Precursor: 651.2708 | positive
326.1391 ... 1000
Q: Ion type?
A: [2M+H]+
Q: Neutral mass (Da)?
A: 325.1314
Q: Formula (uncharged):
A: C19H19NO4
Q: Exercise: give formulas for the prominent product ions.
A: 326.1391 C19H20NO4+
Q: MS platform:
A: Bruker timsTOF Pro 2
Q: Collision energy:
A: 20 eV
Q: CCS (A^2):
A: 244.2
